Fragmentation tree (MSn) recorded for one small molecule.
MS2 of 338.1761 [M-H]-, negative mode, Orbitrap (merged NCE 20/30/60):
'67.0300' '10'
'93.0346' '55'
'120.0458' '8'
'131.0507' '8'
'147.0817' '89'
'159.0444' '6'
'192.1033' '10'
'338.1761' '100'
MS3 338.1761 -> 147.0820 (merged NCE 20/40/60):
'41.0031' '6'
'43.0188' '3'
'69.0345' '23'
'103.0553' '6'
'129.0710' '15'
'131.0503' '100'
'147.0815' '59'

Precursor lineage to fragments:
C21H24NO3- -(C11H13NO2)-> C10H11O-
Formula: C21H25NO3
Smiles: CC(O)(CCc1ccccc1)C(=O)NC1CCCOc2ccccc21
